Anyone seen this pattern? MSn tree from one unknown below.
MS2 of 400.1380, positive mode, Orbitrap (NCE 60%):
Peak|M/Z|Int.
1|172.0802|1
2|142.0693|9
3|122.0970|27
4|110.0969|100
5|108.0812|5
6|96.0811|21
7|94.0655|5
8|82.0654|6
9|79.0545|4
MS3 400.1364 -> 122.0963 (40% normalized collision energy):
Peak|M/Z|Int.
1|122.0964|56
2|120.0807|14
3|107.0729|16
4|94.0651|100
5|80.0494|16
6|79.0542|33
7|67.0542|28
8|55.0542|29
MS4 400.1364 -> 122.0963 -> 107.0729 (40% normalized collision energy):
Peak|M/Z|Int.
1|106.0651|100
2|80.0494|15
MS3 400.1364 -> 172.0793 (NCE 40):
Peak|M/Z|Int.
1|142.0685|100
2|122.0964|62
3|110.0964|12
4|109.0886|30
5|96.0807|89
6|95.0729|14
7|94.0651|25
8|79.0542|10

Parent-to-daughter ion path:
C17H26N3O4S2+ -(C9H14N2O4S2)-> C8H12N+ -(CH3)-> C7H9N+
C17H26N3O4S2+ -(C9H12N2O3S)-> C8H14NOS+
Adduct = [M+H]+
Formula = C17H25N3O4S2
Smiles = CCNS(=O)(=O)c1ccc(C(=O)N=S2(=O)CCCC3(CCCN3)C2)cc1
